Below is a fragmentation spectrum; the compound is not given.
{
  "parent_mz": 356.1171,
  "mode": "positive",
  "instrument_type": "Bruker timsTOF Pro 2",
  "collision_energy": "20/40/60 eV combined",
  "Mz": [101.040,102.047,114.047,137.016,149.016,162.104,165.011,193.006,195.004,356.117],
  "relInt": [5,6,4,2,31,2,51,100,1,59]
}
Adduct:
[M+H]+
What's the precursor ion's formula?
C19H19ClN3O2+
MolecularFormula:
C19H18ClN3O2
Give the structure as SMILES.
c12ccc(Cl)cc1C=C(C(=O)N1CCN(c3ccccn3)CC1)CO2
